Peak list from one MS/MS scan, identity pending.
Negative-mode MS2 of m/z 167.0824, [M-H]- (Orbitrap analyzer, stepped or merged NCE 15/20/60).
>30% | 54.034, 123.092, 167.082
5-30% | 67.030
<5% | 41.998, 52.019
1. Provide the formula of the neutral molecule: C8H12N2O2
2. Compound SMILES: CC(C)c1cc(C(=O)O)n(C)n1
